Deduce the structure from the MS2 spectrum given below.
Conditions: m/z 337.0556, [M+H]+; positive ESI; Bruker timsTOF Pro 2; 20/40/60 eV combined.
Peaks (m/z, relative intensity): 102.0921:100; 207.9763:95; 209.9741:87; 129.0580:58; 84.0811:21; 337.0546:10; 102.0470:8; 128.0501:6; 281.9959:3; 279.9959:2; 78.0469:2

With [M+H]+ as the ion type, we get M = 337.0556 - 1.0073 = 336.0483.
Allowing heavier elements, C15H17BrN2O2 fits at +2.9 ppm (RDBE 8).
Annotated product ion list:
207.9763 C9H7BrN+, loss of C6H11NO2
129.0580 C9H7N+, loss of C6H11BrNO2
128.0501 C9H6N+, loss of C6H12BrNO2
102.0921 C5H12NO+, loss of C10H6BrNO
84.0811 C5H10N+, loss of C10H8BrNO2
Substructures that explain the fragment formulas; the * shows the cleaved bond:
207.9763 *Cc1c[nH]c2cccc(Br)c12
129.0580 *Cc1c[nH]c2cccc(*)c12
128.0501 *Cc1c[nH]c2cccc(*)c12
102.0921 *N(CCO)C1CC1
Annotation: O=C(Cc1c[nH]c2cccc(Br)c12)N(CCO)C1CC1, C15H17BrN2O2
Isomeric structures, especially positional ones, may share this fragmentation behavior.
